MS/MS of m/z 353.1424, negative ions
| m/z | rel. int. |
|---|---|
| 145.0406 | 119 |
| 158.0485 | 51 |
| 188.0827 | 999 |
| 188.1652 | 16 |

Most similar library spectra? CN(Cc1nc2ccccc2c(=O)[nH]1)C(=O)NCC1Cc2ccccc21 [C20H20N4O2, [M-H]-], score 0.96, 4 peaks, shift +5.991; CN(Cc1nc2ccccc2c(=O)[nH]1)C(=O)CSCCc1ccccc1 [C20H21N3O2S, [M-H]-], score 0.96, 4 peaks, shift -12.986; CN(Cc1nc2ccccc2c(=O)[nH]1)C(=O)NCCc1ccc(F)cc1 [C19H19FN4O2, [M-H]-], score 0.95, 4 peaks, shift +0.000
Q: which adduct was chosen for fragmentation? [M-H]-
What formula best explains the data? C19H19FN4O2
Which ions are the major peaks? 188.0827 C10H10N3O-, 158.0485 C9H6N2O-, 145.0406 C8H5N2O-
Annotated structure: c1ccc(F)c(CCNC(=O)N(C)Cc2nc3ccccc3c(=O)[nH]2)c1
Molecule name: 1-[2-(2-fluorophenyl)ethyl]-3-methyl-3-[(4-oxo-3,4-dihydroquinazolin-2-yl)methyl]urea
MS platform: Bruker timsTOF Pro 2
Collision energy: 20/40/60 eV combined
Collision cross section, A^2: 181.6
